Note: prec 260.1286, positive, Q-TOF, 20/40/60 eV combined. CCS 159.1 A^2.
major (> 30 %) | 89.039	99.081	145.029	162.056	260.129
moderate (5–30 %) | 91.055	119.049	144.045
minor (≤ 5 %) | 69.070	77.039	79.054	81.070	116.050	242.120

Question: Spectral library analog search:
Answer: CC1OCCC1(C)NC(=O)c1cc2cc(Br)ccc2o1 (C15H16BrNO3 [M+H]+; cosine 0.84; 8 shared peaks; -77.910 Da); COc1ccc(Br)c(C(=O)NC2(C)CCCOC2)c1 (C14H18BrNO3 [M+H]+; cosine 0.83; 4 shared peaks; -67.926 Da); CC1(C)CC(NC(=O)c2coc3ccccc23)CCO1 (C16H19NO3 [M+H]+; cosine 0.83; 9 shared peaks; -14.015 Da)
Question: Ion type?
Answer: [M+H]+
Question: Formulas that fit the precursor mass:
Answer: C15H17NO3 (+1.9 ppm), C12H18FNO4 (-2.6 ppm), C13H14FN5 (-7.7 ppm); 13 CHNOPSFCl formulas within 10 ppm
Question: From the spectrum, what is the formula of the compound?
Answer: C15H17NO3
Question: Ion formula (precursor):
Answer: C15H18NO3+
Question: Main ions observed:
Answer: 162.056 C9H8NO2+; 145.029 C9H5O2+; 144.045 C9H6NO+; 119.049 C8H7O+; 99.081 C6H11O+; 91.055 C7H7+; 89.039 C7H5+; 81.070 C6H9+
Question: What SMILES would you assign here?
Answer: CC1(NC(=O)c2cc3ccccc3o2)CCCOC1
